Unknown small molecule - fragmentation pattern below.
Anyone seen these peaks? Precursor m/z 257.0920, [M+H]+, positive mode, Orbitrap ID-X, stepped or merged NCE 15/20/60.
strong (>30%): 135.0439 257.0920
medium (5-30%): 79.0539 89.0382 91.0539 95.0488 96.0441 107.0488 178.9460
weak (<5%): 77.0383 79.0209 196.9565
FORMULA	C14H12N2O3
GROUPS	carboxylic acid, amide, benzene ring, pyridine
SMILES	O=C(O)c1cccc(CNC(=O)c2ccccn2)c1
NAME	3-{[(pyridin-2-yl)formamido]methyl}benzoic acid
